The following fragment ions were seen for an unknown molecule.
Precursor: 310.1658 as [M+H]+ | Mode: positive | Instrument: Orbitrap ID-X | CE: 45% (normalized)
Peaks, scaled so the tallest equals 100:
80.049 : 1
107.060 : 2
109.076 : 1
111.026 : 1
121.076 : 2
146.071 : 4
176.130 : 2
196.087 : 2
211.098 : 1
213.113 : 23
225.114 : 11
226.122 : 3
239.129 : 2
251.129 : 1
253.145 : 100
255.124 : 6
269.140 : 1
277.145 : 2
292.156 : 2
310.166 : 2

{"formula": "C17H19N5O", "smiles": "C1CCc2c1nc(-c1cccnc1)nc2NCC1CC(C)=NO1"}
